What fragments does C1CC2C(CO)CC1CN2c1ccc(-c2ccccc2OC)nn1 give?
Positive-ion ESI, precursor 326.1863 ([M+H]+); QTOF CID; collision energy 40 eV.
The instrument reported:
326.187 100
311.162 7
310.156 4
294.159 5
280.145 9
252.114 10
226.098 4
214.098 8
212.083 4
202.098 7
201.091 7
200.084 5
187.083 24
186.080 6
172.065 6
140.107 5
